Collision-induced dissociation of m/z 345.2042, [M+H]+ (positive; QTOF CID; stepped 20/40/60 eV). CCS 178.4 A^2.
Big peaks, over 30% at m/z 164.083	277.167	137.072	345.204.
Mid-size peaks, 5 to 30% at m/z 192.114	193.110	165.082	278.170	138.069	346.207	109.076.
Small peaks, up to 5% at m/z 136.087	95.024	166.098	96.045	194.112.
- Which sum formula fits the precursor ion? C17H25N6O2+
- Major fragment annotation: 277.167 C14H21N4O2+, 193.110 C9H13N4O+, 192.114 C10H14N3O+, 164.083 C8H10N3O+, 137.072 C7H9N2O+, 136.087 C7H10N3+, 109.076 C6H9N2+, 95.024 C4H3N2O+
- The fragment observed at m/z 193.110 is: C9H13N4O+
- What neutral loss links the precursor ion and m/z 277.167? C3H4N2
- Deduce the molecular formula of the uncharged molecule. C17H24N6O2
- Connectivity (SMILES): CCOc1ccnc(N2CCN(C(=O)CCCn3cccn3)CC2)n1
